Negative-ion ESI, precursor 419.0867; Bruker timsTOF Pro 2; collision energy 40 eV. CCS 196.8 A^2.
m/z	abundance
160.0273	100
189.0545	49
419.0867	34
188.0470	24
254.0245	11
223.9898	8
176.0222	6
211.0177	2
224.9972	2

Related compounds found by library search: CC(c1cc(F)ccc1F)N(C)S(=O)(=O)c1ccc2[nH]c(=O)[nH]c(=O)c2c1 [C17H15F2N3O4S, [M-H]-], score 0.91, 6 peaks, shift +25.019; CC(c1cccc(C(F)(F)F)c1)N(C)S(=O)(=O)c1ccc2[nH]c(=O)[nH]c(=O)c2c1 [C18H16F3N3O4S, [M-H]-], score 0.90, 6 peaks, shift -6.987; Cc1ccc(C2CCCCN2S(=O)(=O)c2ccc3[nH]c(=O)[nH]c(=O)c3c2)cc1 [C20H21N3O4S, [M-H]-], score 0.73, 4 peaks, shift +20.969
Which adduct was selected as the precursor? [M-H]-
Candidate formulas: C8H22Cl2F3N8O2P (+1.7 ppm), C18H20N4O4S2 (+3.3 ppm), C19H23ClF2O4S (-8.1 ppm); 267 CHNOPSFCl formulas within 10 ppm
Provide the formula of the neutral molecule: C18H20N4O4S2
Report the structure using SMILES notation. CCc1nc2c(s1)C(N(C)S(=O)(=O)c1ccc3[nH]c(=O)[nH]c(=O)c3c1)CCC2
